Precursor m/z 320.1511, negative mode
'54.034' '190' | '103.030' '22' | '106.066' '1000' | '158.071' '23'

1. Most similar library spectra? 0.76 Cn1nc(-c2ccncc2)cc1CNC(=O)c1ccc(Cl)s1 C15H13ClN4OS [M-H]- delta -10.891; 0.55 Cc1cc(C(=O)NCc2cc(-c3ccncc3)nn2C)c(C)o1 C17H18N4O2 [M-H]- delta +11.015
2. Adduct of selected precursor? [M-H]-
3. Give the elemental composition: C18H19N5O
4. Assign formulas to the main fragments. 106.066 C7H8N-
5. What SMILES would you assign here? O=C(NCc1cc(-c2ccncc2)nn1C)Nc1ccccc1C
6. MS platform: Orbitrap ID-X
7. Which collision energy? NCE 60%
